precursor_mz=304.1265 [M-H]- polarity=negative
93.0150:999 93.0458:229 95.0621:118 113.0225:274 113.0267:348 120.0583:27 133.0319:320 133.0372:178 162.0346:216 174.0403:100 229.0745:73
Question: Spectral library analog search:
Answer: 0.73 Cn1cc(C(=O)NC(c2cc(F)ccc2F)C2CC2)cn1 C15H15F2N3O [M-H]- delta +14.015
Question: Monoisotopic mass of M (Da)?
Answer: 305.1340
Question: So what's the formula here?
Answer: C16H17F2N3O
Question: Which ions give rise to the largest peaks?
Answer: 133.0319 C8H4FN-; 113.0225 C6H3F2-; 93.0150 C6H2F-
Question: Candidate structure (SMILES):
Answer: CCn1cc(C(=O)NC(c2cc(F)ccc2F)C2CC2)cn1
Question: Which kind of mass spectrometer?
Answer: Bruker timsTOF Pro 2
Question: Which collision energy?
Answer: 40 eV
Question: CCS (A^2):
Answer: 175.4
